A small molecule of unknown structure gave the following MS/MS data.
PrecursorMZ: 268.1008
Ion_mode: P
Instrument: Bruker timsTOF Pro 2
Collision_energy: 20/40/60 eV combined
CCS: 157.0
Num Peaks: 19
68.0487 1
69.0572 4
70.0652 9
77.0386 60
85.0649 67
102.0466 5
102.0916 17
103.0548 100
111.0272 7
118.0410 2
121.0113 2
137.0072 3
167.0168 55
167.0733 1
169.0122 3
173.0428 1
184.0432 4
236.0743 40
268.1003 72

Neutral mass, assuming [M+H]+: 268.1008 - 1.0073 = 267.0935 Da.
Taking C13H17NO3S from the 16 candidates at 10 ppm (+2.3 ppm error, RDBE 6).
Fragment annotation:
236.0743 C12H14NO2S+, loss of methanol (CH4O)
167.0168 C8H7O2S+, loss of C5H11NO
103.0548 C8H7+, loss of C5H11NO3S
85.0649 C5H9O+, loss of C8H9NO2S
77.0386 C6H5+, loss of C7H13NO3S; phenyl
Annotation: O(C)C1CC(NC2CS(=O)(=O)c3ccccc32)C1, C13H17NO3S
